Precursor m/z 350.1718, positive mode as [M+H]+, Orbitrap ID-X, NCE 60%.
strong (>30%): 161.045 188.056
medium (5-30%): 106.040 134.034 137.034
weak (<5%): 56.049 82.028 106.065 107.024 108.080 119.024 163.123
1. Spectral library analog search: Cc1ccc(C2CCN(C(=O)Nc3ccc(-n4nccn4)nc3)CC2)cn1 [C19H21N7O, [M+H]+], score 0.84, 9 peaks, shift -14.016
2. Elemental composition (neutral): C18H19N7O
3. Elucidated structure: O=C(Nc1ccc(-n2nccn2)nc1)N1CCC(c2cccnc2)CC1
